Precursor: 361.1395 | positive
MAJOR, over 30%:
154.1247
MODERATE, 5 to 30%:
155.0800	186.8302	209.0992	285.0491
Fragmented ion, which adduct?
[M+H]+
Provide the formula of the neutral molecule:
C16H22F2N2O3S
RDB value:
6
Proposed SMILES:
Cc1cc(F)c(S(=O)(=O)NC2CCCC(C(=O)N(C)C)C2)cc1F
MS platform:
Bruker timsTOF Pro 2
Which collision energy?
20 eV
CCS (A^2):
261.1
